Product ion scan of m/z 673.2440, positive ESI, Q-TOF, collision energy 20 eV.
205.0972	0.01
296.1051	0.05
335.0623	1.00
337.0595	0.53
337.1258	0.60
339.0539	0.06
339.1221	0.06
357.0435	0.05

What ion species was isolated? [2M+H]+. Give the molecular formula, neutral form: C13H24N2O4S2. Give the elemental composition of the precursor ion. C26H49N4O8S4+. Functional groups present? sulfonamide, piperidine. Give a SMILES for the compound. O=S(=O)(CC1CCC1)NC1CCCN(S(=O)(=O)C2CC2)C1.
